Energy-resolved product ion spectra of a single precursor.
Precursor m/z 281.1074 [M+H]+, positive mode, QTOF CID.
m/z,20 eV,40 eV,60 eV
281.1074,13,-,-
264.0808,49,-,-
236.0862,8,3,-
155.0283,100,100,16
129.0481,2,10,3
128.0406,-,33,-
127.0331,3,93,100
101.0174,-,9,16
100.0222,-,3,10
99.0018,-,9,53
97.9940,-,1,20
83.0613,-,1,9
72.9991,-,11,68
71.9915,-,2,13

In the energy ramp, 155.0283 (C6H7N2OS+) starts as the base peak and 127.0331 (C5H7N2S+) ends as it.
fragments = 264.0808 C12H14N3O2S+; 155.0283 C6H7N2OS+; 128.0406 C5H8N2S+; 127.0331 C5H7N2S+; 101.0174 C3H5N2S+; 99.0018 C3H3N2S+; 97.9940 C3H2N2S+
formula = C12H16N4O2S
smiles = CCNc1ncc(C(=O)N2CC3CC2(C(N)=O)C3)s1
